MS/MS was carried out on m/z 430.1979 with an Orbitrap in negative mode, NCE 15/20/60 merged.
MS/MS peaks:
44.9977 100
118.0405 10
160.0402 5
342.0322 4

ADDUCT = [M+HCOO]-
CANDIDATE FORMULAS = C21H27N3O4 (-1.2 ppm), C12H26F3N9S (+3.4 ppm), C15H33Cl2N5O2 (-3.7 ppm), C20H30F2NO2P (+3.8 ppm); 30 CHNOPSFCl formulas within 5 ppm
FORMULA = C21H27N3O4
SMILES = Cc1ccc2c(c1)C(=O)N(CC(=O)N(CCC1CCCCC1)CC(N)=O)C2=O
